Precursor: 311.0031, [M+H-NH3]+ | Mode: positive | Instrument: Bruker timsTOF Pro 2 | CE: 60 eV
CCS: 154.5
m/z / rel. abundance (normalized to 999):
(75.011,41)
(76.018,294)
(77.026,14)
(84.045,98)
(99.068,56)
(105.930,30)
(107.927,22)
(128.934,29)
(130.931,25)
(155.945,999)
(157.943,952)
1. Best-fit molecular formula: C12H14BrN3O3
2. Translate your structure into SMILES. CC1OCCN(C(=O)c2ccc(Br)cn2)C1C(N)=O
